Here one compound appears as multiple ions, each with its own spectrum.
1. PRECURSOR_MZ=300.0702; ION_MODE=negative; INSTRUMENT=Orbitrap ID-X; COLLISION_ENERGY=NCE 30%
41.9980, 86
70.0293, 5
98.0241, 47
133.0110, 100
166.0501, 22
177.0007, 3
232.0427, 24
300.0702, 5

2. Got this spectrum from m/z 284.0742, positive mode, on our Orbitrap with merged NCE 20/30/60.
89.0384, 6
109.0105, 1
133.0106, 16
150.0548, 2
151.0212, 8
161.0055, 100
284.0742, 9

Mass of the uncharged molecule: 301.0775 from 300.0702 as [M-H]-; 301.0775 from 284.0742 as [M+H-H2O]+.
1. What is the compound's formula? C16H15NO3S
2. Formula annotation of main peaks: from the [M-H]- precursor, 232.0427 C12H10NO2S-, 166.0501 C8H8NO3-, 133.0110 C8H5S-, 98.0241 C4H4NO2-, 41.9980 CNO-
3. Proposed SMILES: OC(C)(CNC(=O)c1cc2ccccc2s1)c1ccco1
